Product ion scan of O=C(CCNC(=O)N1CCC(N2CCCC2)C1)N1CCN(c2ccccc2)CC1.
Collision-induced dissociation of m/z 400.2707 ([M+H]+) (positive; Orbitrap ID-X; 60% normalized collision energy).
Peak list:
70.029 / 0.03 "C3H4NO+"
70.065 / 0.26 "C4H8N+"
72.081 / 0.09 "C4H10N+"
84.081 / 0.03 "C5H10N+"
96.081 / 0.07 "C6H10N+"
112.112 / 0.04 "C7H14N+"
113.108 / 1.00 "C6H13N2+"
120.081 / 0.09 "C8H10N+"
124.112 / 0.05 "C8H14N+"
139.087 / 0.13 "C7H11N2O+"
141.139 / 0.77 "C8H17N2+"
163.124 / 0.21 "C10H15N2+"
167.082 / 0.07 "C8H11N2O2+"
167.119 / 0.12 "C9H15N2O+"
217.098 / 0.06 "C12H13N2O2+"
